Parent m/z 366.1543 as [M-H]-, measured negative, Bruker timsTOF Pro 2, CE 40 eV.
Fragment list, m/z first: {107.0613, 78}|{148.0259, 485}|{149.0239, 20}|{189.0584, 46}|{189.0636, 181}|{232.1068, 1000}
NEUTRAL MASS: 367.1620
PRECURSOR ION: C17H19F3N5O-
FRAGMENTS: 232.1068 C10H13F3N3-; 189.0636 C8H8F3N2-; 107.0613 C6H7N2-
FORMULA: C17H20F3N5O
RDBE: 9
GROUPS: urea; pyridine; imidazole; trifluoromethyl
SMILES: Cc1cnccc1NC(=O)N(C)CC1CCc2nc(C(F)(F)F)cn2C1
